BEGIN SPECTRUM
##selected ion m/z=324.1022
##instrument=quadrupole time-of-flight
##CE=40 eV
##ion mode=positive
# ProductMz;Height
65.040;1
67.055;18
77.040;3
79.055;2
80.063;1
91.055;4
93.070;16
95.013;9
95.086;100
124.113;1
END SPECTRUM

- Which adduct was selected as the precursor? [M+H]+
- Neutral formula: C14H17N3O4S
- Exam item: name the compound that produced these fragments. N-{[5-(furan-2-yl)-1,2,4-oxadiazol-3-yl]methyl}bicyclo[4.1.0]heptane-7-sulfonamide
- Structure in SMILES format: O=S(=O)(NCc1noc(-c2ccco2)n1)C1C2CCCCC21
